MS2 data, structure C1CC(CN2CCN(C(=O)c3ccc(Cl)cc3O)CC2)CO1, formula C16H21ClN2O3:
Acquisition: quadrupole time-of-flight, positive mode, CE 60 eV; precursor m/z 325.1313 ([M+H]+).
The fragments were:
(72.985;11)
(84.069;3) = C4H8N2+
(99.001;52) = C5H4Cl+
(99.093;21) = C5H11N2+
(126.996;29) = C6H4ClO+
(128.108;2) = C7H14NO+
(154.990;100) = C7H4ClO2+
(171.150;12) = C9H19N2O+
